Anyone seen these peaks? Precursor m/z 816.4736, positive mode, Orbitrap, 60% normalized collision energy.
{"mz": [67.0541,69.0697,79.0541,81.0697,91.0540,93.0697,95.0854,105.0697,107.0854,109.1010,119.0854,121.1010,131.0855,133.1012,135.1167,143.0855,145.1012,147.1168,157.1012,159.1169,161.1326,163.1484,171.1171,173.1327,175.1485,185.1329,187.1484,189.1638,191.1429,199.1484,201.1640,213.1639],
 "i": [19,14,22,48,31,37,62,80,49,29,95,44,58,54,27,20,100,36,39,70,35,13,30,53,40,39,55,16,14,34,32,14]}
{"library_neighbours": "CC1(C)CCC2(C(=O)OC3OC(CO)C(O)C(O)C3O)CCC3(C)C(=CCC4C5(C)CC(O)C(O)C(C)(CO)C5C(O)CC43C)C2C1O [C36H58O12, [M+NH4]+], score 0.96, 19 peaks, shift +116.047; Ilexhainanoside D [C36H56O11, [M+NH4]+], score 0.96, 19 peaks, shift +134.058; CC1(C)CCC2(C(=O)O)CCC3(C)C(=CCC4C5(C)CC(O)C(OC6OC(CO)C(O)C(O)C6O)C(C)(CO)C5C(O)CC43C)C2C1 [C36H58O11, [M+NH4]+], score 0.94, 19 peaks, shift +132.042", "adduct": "[M+NH4]+", "formula": "C41H66O15", "precursor_ion": "C41H70NO15+", "class": "Lipids and lipid-like molecules > Prenol lipids > Terpene glycosides", "smiles": "CC1(CO)CCC2(C(=O)OC3OC(CO)C(O)C(O)C3O)CCC3(C)C(=CCC4C5(C)CC(O)C(OC6OCC(O)C(O)C6O)C(C)(CO)C5CCC43C)C2C1"}
